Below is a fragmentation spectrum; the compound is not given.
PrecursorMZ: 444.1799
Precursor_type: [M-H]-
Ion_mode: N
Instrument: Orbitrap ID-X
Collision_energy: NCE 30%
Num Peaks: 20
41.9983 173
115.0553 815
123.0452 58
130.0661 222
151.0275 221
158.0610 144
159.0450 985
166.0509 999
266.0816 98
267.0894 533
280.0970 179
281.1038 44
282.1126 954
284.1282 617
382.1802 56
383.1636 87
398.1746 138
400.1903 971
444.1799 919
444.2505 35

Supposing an [M-H]- ion, M works out to 444.1799 + 1.0073 = 445.1872 Da.
Filtering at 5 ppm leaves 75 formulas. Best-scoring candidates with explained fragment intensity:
C20H24FN7O4 -0.5 ppm, 100%
C21H28N5O4P -1.6 ppm, 100%
C27H27NO5 -3.9 ppm, 100%
Result: C27H27NO5 (-3.9 ppm, RDBE 15). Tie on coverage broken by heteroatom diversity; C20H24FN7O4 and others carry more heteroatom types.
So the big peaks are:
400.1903 C26H26NO3-, loss of carbon dioxide (CO2)
284.1282 C17H18NO3-, loss of C10H8O2
282.1126 C17H16NO3-, loss of C10H10O2
267.0894 C16H13NO3-, loss of C11H13O2
166.0509 C8H8NO3-, loss of C19H18O2
159.0450 C10H7O2-, loss of C17H19NO3
115.0553 C9H7-, loss of C18H19NO5
Interpreted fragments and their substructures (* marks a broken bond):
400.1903 *C1(NC(=O)c2ccc(OC)c(OCCc3cccc(C)c3)c2)Cc2ccccc2C1
284.1282 *NC(=O)c1ccc(OC)c(OCCc2cccc(C)c2)c1
282.1126 *NC(=O)c1ccc(OC)c(OCCc2cccc(C)c2)c1
166.0509 *NC(=O)c1ccc(OC)c(O*)c1
Formula C27H27NO5 - structure COc1ccc(C(=O)NC2(C(=O)O)Cc3ccccc3C2)cc1OCCc1cccc(C)c1.
